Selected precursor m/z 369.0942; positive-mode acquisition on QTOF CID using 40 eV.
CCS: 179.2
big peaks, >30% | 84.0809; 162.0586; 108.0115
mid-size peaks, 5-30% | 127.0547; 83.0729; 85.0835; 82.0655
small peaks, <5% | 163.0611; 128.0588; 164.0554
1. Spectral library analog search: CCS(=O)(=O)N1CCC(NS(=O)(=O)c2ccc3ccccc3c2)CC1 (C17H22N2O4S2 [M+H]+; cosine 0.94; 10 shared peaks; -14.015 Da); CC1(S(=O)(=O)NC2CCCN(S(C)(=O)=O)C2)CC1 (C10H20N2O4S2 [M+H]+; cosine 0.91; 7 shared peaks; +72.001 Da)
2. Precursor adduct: [M+H]+
3. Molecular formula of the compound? C16H20N2O4S2
4. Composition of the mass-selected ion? C16H21N2O4S2+
5. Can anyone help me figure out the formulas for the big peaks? 162.0586 C6H12NO2S+, 127.0547 C10H7+, 108.0115 C2H6NO2S+, 84.0809 C5H10N+, 83.0729 C5H9N+
6. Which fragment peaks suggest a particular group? 84.0809 = tetrahydropyridinium (piperidine type)
7. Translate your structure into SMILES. c1ccc2cc(S(=O)(=O)NC3CCN(S(C)(=O)=O)CC3)ccc2c1
